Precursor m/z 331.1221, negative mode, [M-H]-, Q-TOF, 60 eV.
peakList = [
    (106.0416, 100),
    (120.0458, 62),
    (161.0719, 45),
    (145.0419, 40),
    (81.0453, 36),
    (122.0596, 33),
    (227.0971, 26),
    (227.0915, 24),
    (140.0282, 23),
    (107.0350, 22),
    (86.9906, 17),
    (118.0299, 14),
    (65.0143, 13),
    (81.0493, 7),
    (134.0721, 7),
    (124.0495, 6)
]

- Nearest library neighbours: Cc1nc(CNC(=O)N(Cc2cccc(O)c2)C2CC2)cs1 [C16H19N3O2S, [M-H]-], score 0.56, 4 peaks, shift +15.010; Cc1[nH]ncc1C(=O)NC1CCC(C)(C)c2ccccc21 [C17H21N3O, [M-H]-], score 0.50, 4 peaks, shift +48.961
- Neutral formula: C16H20N4O2S
- SMILES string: O(C)c1ccc(CNC(=O)C(C)Sc2nc(C)cc(N)n2)cc1
